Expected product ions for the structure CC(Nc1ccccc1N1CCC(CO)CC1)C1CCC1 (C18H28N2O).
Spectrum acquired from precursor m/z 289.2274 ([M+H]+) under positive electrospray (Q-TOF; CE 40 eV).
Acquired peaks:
HIGH: 121.077 [C7H9N2+]	205.134 [C12H17N2O+]	207.150 [C12H19N2O+]. MID: 81.071 [C6H9+]	94.066 [C6H8N+]	108.069 [C6H8N2+]	109.076	119.061 [C7H7N2+]	133.077 [C8H9N2+]	147.092 [C9H11N2+]	175.123 [C11H15N2+]	189.140 [C12H17N2+].
